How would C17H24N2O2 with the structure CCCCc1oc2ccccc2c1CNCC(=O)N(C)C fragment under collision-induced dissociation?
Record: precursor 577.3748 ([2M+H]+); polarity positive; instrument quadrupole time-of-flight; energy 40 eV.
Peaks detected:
187.112:999 "C13H15O+",
145.065:649 "C10H9O+",
103.087:114 "C4H11N2O+",
289.191:21 "C17H25N2O2+"
Ion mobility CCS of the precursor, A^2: 239.0
